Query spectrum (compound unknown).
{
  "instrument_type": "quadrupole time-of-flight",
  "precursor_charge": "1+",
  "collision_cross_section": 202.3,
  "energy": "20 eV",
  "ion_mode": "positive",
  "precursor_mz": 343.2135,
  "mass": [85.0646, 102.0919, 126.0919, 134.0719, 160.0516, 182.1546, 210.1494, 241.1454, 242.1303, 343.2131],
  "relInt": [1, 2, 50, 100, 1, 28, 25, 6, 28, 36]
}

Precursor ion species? [M+H]+. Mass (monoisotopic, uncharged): 342.2056. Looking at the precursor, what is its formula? C19H27N4O2+. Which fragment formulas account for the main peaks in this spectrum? 242.1303 C14H16N3O+; 241.1454 C14H17N4+; 210.1494 C12H20NO2+; 182.1546 C11H20NO+; 134.0719 C7H8N3+; 126.0919 C7H12NO+. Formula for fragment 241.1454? C14H17N4+. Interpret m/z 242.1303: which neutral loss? C5H11NO. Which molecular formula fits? C19H26N4O2. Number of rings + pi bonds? 9. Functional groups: amide, benzene ring, pyrazole. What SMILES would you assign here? CC(C)(C)C(=O)NC1CCC(C(=O)Nc2ccc3c[nH]nc3c2)CC1. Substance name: 4-(2,2-dimethylpropanamido)-N-(2H-indazol-6-yl)cyclohexane-1-carboxamide.
